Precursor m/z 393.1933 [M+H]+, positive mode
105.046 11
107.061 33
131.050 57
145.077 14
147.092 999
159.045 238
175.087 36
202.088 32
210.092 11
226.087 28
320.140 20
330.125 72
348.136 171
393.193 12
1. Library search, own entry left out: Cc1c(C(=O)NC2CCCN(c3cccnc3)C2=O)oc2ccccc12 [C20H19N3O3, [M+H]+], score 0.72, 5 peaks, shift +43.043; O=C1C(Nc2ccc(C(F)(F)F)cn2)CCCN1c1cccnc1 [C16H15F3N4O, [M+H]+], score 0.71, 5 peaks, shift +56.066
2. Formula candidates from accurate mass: C15H30F2O9 (+0.6 ppm), C20H29N2O4P (-1.2 ppm), C15H24N10OS (+1.3 ppm), C22H24N4O3 (+3.0 ppm), C19H25F5N2O (-6.8 ppm); 90 CHNOPSFCl formulas within 10 ppm
3. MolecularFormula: C22H24N4O3
4. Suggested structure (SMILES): CN(C)Cc1c(C(=O)NC2CCCN(c3cccnc3)C2=O)oc2ccccc12
5. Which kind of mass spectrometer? Bruker timsTOF Pro 2
6. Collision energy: 40 eV
7. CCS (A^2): 191.7
